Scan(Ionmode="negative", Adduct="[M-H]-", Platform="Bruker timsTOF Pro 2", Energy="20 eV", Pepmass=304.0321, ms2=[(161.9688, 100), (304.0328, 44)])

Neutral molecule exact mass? 305.0392. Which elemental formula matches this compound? C11H15NO5S2. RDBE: 5. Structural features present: carboxylic acid; sulfonamide; thiophene. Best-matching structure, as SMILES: O=C(O)C1(CNS(=O)(=O)c2cccs2)CCOCC1.
